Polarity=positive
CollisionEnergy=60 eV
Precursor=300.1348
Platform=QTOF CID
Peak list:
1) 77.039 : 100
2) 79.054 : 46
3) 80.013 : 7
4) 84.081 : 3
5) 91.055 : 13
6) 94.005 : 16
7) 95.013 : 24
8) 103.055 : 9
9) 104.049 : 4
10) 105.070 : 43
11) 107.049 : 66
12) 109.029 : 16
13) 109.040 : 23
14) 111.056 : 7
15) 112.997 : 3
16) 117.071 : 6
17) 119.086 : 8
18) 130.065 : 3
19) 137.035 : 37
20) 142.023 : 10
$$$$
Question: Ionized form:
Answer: [M+H]+
Question: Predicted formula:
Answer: C16H17N3O3
Question: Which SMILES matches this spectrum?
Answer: CC1CN(C(=O)c2ccc(=O)n(C)n2)Cc2ccccc2O1
